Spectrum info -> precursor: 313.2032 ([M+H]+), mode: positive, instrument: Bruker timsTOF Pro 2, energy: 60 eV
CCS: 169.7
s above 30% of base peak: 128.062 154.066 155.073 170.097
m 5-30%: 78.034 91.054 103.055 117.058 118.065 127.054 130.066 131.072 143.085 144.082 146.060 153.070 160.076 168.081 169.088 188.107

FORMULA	C18H24N4O
SMILES	Cc1ccc(N2CCCC2)c(C(=O)N(C)Cc2nccn2C)c1
NAME	N,5-dimethyl-N-[(1-methyl-1H-imidazol-2-yl)methyl]-2-(pyrrolidin-1-yl)benzamide
